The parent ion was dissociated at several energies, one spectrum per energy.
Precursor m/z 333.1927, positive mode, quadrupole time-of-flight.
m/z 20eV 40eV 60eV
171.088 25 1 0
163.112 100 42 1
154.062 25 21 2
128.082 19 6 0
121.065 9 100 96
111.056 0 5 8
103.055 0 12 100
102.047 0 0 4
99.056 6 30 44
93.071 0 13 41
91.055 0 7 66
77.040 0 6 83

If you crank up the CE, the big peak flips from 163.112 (C11H15O+) to 103.055 (C8H7+).
Adduct	[M+H]+
Fragments	171.088 C6H11N4O2+, 163.112 C11H15O+, 154.062 C6H8N3O2+, 128.082 C5H10N3O+, 121.065 C8H9O+, 103.055 C8H7+, 99.056 C4H7N2O+, 93.071 C7H9+
Formula	C17H24N4O3
Smiles	CC(C)Oc1cccc(C(C)NC(=O)NCCc2nc(C)no2)c1
